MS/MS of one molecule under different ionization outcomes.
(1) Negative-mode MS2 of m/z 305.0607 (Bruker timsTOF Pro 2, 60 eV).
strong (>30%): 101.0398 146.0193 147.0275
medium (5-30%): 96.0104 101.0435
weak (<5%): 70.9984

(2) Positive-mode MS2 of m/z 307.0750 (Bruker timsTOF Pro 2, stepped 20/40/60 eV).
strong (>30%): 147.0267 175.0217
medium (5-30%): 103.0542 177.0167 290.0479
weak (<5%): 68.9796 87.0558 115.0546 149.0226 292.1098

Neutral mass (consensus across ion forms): 306.0680 from 305.0607 as [M-H]-, 306.0677 from 307.0750 as [M+H]+
Q: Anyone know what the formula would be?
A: C14H14N2O4S
Q: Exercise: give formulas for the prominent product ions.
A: from the [M-H]- precursor, 147.0275 C9H7S-, 146.0193 C9H6S-, 96.0104 C4H2NO2-
Q: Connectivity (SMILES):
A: Cc1c(C(=O)NC(CC(N)=O)C(=O)O)sc2ccccc12
Q: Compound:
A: 3-carbamoyl-2-[(3-methyl-1-benzothiophen-2-yl)formamido]propanoic acid
